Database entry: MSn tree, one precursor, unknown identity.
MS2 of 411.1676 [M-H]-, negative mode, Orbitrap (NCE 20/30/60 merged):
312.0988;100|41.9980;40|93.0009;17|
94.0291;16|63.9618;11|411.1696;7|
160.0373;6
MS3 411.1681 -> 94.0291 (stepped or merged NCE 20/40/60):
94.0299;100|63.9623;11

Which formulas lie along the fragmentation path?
C21H23N4O5- -(C16H19N3O4)-> C5H4NO-
formula: C21H24N4O5
smiles: C(C(=O)NC(C)CC)n1cccc(-c2nc(-c3ccc(OC)c(OC)c3)no2)c1=O
name: N-(BUTAN-2-YL)-2-{3-[3-(3,4-DIMETHOXYPHENYL)-1,2,4-OXADIAZOL-5-YL]-2-OXO-1,2-DIHYDROPYRIDIN-1-YL}ACETAMIDE
